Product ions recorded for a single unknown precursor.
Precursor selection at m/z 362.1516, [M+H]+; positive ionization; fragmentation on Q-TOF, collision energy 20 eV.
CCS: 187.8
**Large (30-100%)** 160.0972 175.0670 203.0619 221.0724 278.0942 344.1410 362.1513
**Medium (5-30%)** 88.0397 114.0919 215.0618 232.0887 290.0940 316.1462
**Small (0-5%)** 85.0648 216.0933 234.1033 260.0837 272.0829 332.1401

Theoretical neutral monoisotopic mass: 361.1438. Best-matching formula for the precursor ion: C18H21FN3O4+. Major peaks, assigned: 344.1410 C18H19FN3O3+, 278.0942 C13H13FN3O3+, 203.0619 C11H8FN2O+, 175.0670 C10H8FN2+, 160.0972 C7H14NO3+. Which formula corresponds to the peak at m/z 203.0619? C11H8FN2O+. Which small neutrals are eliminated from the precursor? H2O (water) to 344.1410. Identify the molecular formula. C18H20FN3O4. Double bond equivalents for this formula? 10. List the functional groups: carboxylic acid; amide; benzene ring; pyrazole; aryl fluoride. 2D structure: O=C(O)CN(C(=O)Cc1ccn(-c2ccc(F)cc2)n1)C1CCOCC1.
